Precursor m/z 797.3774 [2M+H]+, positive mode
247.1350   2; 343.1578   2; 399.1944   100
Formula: C20H23FN6O2
Smiles: Cc1noc(CCCC(=O)Nc2cc(-c3nnc4n3CCCCC4)ccc2F)n1
Instrument: Bruker timsTOF Pro 2
Collision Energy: stepped 20/40/60 eV
Ccs: 275.4
